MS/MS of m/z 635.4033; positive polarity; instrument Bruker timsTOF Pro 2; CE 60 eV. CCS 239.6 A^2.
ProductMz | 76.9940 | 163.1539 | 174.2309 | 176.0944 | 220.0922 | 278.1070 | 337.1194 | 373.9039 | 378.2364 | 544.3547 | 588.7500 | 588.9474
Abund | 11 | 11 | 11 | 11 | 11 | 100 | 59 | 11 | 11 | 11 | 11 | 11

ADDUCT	[2M+Na]+
FORMULA	C16H26N4O2
RDBE	6
SMILES	CCC(C)C(OC)C(=O)NC1CCCN(c2cccnn2)C1
